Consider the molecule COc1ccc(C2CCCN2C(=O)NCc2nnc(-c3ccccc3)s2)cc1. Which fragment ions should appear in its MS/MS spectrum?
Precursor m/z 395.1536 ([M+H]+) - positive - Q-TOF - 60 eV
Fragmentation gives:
intense (above 30% of base peak) at m/z 121.0114.
moderate (5-30%) at m/z 91.0547, 103.0549, 104.0510, 107.0497, 121.0657, 129.0699, 131.0499, 146.0734, 161.0966, 163.0332, 175.0331.
faint (below 5%) at m/z 105.0705, 123.0071, 128.0626, 136.0224.
CCS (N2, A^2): 198.1
